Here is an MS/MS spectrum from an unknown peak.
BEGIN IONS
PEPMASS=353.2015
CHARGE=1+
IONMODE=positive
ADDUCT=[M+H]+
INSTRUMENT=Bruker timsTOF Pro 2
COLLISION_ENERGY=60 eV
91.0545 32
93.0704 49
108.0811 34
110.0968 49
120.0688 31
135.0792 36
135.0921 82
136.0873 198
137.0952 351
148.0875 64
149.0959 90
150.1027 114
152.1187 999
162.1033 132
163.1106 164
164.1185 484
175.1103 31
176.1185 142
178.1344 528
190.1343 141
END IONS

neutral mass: 352.1933
precursor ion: C17H29N4O2S+
fragments: 190.1343 C11H16N3+, 178.1344 C10H16N3+, 176.1185 C10H14N3+, 164.1185 C9H14N3+, 162.1033 C9H12N3+, 152.1187 C8H14N3+, 150.1027 C8H12N3+, 136.0873 C7H10N3+
formula: C17H28N4O2S
rdbe: 6
groups: aniline nitrogen, sulfonamide, piperazine, pyrimidine
smiles: Cc1cc(C(C)C)nc(N2CCN(S(=O)(=O)CCC3CC3)CC2)n1
name: 2-[4-(2-cyclopropylethanesulfonyl)piperazin-1-yl]-4-methyl-6-(propan-2-yl)pyrimidine
